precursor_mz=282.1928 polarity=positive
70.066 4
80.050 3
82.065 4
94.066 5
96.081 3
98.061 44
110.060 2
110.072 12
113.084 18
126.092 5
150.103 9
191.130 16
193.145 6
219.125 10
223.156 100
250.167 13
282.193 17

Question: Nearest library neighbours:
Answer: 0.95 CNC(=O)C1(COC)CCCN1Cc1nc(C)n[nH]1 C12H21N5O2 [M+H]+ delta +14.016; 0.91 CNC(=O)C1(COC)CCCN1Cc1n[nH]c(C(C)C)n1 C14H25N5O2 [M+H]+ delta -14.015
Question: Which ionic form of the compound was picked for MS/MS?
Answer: [M+H]+
Question: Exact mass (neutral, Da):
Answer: 281.1852
Question: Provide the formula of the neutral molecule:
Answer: C13H23N5O2
Question: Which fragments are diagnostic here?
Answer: 70.066 = pyrrolinium (proline/pyrrolidine immonium)
Question: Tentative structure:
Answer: CCc1nc(CN2CCCC2(COC)C(=O)NC)n[nH]1
Question: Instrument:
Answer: Bruker timsTOF Pro 2
Question: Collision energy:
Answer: stepped 20/40/60 eV
Question: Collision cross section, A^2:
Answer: 166.2
